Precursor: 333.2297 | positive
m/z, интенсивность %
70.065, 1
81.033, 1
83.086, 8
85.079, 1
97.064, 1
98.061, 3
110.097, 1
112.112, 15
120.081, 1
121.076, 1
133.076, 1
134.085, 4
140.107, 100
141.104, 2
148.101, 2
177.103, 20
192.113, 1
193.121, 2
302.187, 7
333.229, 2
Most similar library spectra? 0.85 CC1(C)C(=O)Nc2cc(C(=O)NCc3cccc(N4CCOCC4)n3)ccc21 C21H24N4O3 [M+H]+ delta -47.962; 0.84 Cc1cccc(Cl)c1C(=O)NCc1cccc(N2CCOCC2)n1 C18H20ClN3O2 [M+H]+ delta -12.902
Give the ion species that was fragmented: [M+H]+
Empirical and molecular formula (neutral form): C18H28N4O2
Can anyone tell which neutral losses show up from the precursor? CH5N (methylamine) to 302.187
Functional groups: amide; tertiary amine; pyridine; piperidine; morpholine
Give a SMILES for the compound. CC1CC(C(=O)NCc2ccnc(N3CCOCC3)c2)CCN1C
Give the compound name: (2S,4S)-1,2-dimethyl-N-{[2-(morpholin-4-yl)pyridin-4-yl]methyl}piperidine-4-carboxamide
Which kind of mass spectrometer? Bruker timsTOF Pro 2
Which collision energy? 40 eV
Collision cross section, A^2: 189.7
